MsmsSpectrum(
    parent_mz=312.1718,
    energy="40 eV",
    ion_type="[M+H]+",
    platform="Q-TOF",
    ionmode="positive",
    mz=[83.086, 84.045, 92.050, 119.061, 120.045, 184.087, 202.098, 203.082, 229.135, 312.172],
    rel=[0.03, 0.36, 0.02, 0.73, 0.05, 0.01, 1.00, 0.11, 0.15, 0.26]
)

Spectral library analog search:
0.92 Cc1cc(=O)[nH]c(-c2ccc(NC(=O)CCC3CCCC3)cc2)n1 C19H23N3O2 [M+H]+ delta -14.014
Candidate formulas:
C18H21N3O2 (+3.7 ppm), C15H25ClF3N (+5.7 ppm), C23H21N (-9.2 ppm); 25 CHNOPSFCl formulas within 10 ppm
Neutral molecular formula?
C18H21N3O2
Annotated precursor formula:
C18H22N3O2+
What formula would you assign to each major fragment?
202.098 C11H12N3O+; 120.045 C7H6NO+; 84.045 C4H6NO+
Structural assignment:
Cc1cc(=O)[nH]c(-c2ccc(NC(=O)CC3CCCC3)cc2)n1
